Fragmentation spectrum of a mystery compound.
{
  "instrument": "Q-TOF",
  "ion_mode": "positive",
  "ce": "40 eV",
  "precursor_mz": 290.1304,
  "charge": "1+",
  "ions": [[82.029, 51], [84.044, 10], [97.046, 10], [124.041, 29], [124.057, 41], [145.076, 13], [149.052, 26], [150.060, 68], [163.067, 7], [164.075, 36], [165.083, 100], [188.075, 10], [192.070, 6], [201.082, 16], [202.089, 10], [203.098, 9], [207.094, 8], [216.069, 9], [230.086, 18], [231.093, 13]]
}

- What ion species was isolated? [M+H]+
- Give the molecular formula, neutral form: C15H16FN3O2
- Putative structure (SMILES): Cc1noc(C)c1C(=O)N1CCN(C)c2ccc(F)cc21
- Which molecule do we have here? 4-(3,5-dimethyl-1,2-oxazole-4-carbonyl)-6-fluoro-1-methyl-1,2,3,4-tetrahydroquinoxaline
